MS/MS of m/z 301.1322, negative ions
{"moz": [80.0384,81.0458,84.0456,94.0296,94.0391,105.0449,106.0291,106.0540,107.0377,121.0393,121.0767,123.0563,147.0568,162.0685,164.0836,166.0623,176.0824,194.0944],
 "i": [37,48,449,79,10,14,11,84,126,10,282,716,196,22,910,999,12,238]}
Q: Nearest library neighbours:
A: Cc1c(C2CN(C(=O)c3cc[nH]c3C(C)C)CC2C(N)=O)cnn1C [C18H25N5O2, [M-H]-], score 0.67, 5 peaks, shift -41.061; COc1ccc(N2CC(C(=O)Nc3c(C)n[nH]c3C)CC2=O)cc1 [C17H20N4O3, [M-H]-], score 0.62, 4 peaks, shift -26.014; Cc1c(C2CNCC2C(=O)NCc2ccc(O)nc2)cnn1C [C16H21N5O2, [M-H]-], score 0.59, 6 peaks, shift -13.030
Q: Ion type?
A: [M-H]-
Q: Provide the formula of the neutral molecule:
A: C15H18N4O3
Q: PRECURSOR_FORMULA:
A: C15H17N4O3-
Q: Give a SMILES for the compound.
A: Cn1ccnc1C1OCCC1C(=O)NCc1ncccc1O
Q: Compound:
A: (2R,3R)-N-[(3-hydroxypyridin-2-yl)methyl]-2-(1-methyl-1H-imidazol-2-yl)oxolane-3-carboxamide
Q: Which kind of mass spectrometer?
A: Bruker timsTOF Pro 2
Q: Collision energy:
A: 40 eV
Q: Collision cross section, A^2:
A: 170.3
